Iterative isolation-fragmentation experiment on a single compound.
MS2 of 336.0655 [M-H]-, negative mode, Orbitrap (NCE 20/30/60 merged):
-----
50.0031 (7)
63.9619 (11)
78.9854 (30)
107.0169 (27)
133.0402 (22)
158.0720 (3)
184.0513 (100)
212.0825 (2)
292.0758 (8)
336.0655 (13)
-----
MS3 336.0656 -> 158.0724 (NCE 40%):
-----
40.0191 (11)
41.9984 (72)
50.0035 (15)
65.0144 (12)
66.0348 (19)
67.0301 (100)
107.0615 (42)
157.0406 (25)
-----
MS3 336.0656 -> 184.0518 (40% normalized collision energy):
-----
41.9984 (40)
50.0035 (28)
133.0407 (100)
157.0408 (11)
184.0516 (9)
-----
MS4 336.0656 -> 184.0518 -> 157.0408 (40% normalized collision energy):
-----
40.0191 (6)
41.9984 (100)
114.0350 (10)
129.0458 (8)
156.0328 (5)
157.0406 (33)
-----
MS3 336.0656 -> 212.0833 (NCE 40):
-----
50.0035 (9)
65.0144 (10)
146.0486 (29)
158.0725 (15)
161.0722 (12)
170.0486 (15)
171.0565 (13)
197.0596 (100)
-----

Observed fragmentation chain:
C14H14N3O5S- -(C5H6O5S)-> C9H8N3-
C14H14N3O5S- -(C4H8O4S)-> C10H6N3O- -(CHN)-> C9H5N2O-
C14H14N3O5S- -(C2H4O4S)-> C12H10N3O-
Formula: C14H15N3O5S
Smiles: CC(C(=O)Nc1cccc(-n2ccc(C(=O)O)n2)c1)S(C)(=O)=O
